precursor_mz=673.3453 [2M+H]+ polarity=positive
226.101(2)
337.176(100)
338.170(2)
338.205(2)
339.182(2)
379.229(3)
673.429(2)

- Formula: C18H20N6O
- Instrument: Bruker timsTOF Pro 2
- Energy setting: 20 eV
- Collision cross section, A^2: 258.8
